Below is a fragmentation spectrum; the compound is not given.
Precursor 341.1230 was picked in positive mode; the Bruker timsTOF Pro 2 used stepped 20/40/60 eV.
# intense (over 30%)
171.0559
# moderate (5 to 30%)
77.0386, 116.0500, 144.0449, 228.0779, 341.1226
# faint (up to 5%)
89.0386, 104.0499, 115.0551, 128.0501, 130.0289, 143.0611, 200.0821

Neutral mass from [M+H]+: 341.1230 - 1.0073 = 340.1157 Da.
We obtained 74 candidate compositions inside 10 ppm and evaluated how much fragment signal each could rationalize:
C10H13FN10O3 +0.3 ppm, 100%
C15H15F3N4O2 +3.0 ppm, 100%
C13H12N10O2 +3.7 ppm, 100%
C17H16N4O4 -4.2 ppm, 100%
C15H15F3N4O2 or C13H12N10O2? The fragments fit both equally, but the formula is C15H15F3N4O2 (+3.0 ppm, RDBE 9).
Assign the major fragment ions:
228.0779 C12H10N3O2+, loss of C3H6F3N
200.0821 C11H10N3O+, loss of C4H6F3NO
77.0386 C6H5+, loss of C9H11F3N4O2; phenyl
Pieces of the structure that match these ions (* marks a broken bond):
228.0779 *C(=O)CNC(=O)c1c[nH]nc1-c1ccccc1
200.0821 *CNC(=O)c1c[nH]nc1-c1ccccc1
77.0386 *c1ccccc1
Final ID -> c1(-c2n[nH]cc2C(=O)NCC(=O)N(C)CC(F)(F)F)ccccc1 | C15H15F3N4O2
